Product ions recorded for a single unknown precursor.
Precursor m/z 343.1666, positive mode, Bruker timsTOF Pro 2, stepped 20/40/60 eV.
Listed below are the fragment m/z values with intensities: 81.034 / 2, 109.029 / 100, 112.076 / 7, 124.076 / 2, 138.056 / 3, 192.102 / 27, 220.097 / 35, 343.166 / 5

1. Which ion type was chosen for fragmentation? [M+H]+
2. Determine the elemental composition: C19H22N2O4
3. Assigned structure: COc1ccccc1NC(=O)C1CCN(C(=O)c2occc2C)CC1
